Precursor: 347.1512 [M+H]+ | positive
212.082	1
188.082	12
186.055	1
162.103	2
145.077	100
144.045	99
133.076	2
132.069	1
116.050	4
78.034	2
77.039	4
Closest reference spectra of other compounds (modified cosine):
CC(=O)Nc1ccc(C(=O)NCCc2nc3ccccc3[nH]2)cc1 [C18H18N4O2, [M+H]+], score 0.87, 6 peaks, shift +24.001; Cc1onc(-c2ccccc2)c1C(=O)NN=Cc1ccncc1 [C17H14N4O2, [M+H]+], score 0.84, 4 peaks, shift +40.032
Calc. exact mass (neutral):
346.1430
Formulas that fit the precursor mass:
C12H20ClFN8O (+1.9 ppm), C20H18N4O2 (+2.7 ppm), C12H19F5N4O2 (+3.2 ppm); 71 CHNOPSFCl formulas within 10 ppm
Suggest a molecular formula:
C20H18N4O2
Calculate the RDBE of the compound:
14
Groups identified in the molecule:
amide, benzene ring, pyridine, imidazole
Give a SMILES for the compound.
Cc1onc(-c2ccccc2)c1C(=O)NCCc1cn2ccccc2n1
Instrument:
Bruker timsTOF Pro 2
Which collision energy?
40 eV
Collision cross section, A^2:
184.4
